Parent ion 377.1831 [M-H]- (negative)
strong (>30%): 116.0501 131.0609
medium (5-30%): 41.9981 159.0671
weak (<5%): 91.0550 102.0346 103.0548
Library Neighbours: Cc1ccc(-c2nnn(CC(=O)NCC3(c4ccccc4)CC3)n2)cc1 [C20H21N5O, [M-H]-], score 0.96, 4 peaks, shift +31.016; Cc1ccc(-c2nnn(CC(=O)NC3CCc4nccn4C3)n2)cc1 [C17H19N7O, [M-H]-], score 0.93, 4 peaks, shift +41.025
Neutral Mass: 378.1917
Formula: C19H22N8O
Rdbe: 13
Smiles: Cc1ccc(-c2nnn(CC(=O)NC3CCCN(c4cccnn4)C3)n2)cc1
Name: 2-[5-(4-methylphenyl)-2H-1,2,3,4-tetrazol-2-yl]-N-[1-(pyridazin-3-yl)piperidin-3-yl]acetamide
Instrument: Orbitrap ID-X
Collision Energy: 60% (normalized)
